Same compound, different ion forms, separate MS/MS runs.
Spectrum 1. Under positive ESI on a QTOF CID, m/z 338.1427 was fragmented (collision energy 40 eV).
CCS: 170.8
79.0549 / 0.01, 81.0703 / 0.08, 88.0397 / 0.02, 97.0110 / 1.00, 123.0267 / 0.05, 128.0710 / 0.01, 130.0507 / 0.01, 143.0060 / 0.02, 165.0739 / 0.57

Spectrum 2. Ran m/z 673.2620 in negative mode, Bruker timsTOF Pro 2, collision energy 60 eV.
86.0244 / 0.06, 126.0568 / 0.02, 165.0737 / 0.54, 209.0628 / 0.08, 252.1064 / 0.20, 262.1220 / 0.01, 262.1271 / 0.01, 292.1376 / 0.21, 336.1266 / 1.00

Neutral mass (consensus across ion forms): 337.1354 from 338.1427 as [M+H]+, 337.1346 from 673.2620 as [2M-H]-
- Deduce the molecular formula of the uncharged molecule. C17H23NO4S
- Write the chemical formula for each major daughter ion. from the [2M-H]- precursor, 336.1266 C17H22NO4S-, 292.1376 C16H22NO2S-, 252.1064 C13H18NO2S-, 209.0628 C11H13O2S-, 165.0737 C10H13S-
- Structural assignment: O=C(O)CC1CN(C(=O)C2(c3cccs3)CCCCC2)CCO1
